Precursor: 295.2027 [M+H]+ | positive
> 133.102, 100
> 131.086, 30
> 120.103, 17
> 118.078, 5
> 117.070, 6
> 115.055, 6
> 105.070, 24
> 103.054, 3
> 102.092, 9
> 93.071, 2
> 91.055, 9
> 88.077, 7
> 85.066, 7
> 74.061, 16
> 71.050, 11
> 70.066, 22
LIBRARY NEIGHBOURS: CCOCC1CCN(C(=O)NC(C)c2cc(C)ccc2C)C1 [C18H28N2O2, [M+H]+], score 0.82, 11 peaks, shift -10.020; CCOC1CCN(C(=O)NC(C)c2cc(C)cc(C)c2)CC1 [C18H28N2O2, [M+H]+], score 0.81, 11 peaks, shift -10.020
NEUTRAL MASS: 294.1943
FORMULA: C16H26N2O3
PRECURSOR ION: C16H27N2O3+
FRAGMENTS: 133.102 C10H13+, 131.086 C10H11+, 105.070 C8H9+
SMILES: C(CC(CO)NC(=O)NC(C)c1c(C)cccc1C)OC
INSTRUMENT: Bruker timsTOF Pro 2
COLLISION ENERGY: 40 eV
CCS: 166.0
